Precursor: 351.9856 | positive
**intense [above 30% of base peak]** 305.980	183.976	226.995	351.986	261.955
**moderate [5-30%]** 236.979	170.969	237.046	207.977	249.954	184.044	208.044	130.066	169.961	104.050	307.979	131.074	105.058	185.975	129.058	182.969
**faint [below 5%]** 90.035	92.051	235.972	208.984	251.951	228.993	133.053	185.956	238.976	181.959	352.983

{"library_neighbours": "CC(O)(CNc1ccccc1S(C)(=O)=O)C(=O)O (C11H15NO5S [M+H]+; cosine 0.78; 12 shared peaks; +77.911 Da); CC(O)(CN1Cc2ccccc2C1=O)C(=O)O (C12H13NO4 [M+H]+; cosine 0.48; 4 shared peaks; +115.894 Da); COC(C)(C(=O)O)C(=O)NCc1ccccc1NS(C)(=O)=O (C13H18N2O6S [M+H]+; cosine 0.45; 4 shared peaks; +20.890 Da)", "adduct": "[M+H]+", "formula": "C11H14BrNO5S", "precursor_ion": "C11H15BrNO5S+", "rdbe": "5", "groups": "carboxylic acid, sulfone, alcohol, aniline nitrogen, benzene ring, aryl bromide", "smiles": "CC(O)(CNc1c(Br)cccc1S(C)(=O)=O)C(=O)O", "name": "3-[(2-bromo-6-methanesulfonylphenyl)amino]-2-hydroxy-2-methylpropanoic acid", "instrument": "Bruker timsTOF Pro 2", "collision_energy": "stepped 20/40/60 eV", "ccs": "161.3"}
